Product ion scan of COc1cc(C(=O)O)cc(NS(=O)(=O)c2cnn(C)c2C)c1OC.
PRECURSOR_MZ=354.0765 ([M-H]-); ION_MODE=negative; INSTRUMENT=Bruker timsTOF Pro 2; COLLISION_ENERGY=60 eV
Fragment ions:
HIGH: 95.0615 252.0452 159.0241 122.0249 | MID: 280.0396 94.0297 216.0779 93.0220 158.0164 188.0830 134.0244 136.0403 94.0534 234.0356 189.0661 199.0510 120.0096 173.0485 237.0214 210.0340
CCS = 177.4
